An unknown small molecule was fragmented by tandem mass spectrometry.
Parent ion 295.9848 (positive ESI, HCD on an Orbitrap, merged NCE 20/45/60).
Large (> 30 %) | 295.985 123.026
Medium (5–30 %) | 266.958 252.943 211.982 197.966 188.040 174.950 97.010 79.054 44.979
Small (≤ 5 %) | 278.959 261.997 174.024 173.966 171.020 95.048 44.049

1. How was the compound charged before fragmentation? [M+H-H2O]+
2. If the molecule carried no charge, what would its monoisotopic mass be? 312.9884
3. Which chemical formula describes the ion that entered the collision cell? C11H11BrN3S+
4. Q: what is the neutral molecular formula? C11H12BrN3OS
5. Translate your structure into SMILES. CC(O)(CNc1ncc(Br)cn1)c1cccs1
